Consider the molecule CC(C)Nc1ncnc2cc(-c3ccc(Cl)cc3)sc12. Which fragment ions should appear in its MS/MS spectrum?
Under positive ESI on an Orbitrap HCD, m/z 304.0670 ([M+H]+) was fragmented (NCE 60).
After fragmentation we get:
intense:
244.9936 [C12H6ClN2S+], 262.0202 [C12H9ClN3S+]
moderate:
202.0291, 207.9983, 235.0094
faint:
174.0102, 200.0403
